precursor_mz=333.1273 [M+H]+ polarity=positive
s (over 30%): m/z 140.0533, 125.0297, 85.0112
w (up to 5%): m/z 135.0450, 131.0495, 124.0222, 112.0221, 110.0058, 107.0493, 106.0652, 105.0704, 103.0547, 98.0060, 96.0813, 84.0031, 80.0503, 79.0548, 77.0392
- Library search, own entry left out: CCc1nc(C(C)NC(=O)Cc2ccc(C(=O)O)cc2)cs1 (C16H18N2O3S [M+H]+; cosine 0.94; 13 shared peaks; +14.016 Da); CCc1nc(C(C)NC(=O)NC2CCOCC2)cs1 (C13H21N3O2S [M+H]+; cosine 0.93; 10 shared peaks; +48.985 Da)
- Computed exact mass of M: 332.1195
- Possible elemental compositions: C17H20N2O3S (+1.7 ppm), C12H26FO5PS (-6.7 ppm), C15H19F3N2OS (+9.0 ppm); 73 CHNOPSFCl formulas within 10 ppm
- What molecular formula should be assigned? C17H20N2O3S
- Major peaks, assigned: 140.0533 C7H10NS+, 125.0297 C6H7NS+, 124.0222 C6H6NS+, 112.0221 C5H6NS+, 80.0503 C5H6N+
- Propose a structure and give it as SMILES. CCc1nc(C(C)NC(=O)CCc2ccc(C(=O)O)cc2)cs1
- Identified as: 4-(2-{[1-(2-ethyl-1,3-thiazol-4-yl)ethyl]carbamoyl}ethyl)benzoic acid
- Instrument: Bruker timsTOF Pro 2
- Which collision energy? 60 eV
- Collision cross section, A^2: 170.0
